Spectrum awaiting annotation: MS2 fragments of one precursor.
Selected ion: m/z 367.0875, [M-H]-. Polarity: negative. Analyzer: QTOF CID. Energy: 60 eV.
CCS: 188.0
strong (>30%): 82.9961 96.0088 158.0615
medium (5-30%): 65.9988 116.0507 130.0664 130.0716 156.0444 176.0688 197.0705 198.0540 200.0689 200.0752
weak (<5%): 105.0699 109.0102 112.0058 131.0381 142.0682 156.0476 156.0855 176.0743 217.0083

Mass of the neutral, [M-H]- basis: 367.0875 + 1.0073 = 368.0948 Da
A 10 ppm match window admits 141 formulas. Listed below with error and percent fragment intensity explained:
C11H16N10OS2 -0.6 ppm, 99%
C11H22ClN6O2PS -0.9 ppm, 100%
C18H16N4O3S +1.3 ppm, 98%
C15H17FN4O4S -1.8 ppm, 98%
C13H11F3N8O2 -2.5 ppm, 98%
Product-ion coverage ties C18H16N4O3S with C11H22ClN6O2PS; formula assigned as C18H16N4O3S (+1.3 ppm, RDBE 13).
Main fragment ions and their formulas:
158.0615 C10H8NO-, loss of C8H7N3O2S
130.0664 C9H8N-, loss of C9H7N3O3S
116.0507 C8H6N-, loss of C10H9N3O3S
96.0088 C4H2NO2-, loss of C14H13N3OS
82.9961 C4H3S-, loss of C14H12N4O3
65.9988 C3NO-, loss of C15H15N3O2S
Matched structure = 2-{1-[(thiophen-2-yl)methyl]-1H-1,2,3-triazole-4-carbonyl}-1,2,3,4-tetrahydroisoquinoline-3-carboxylic acid, C18H16N4O3S, O=C(O)C1Cc2ccccc2CN1C(=O)c1cn(Cc2cccs2)nn1
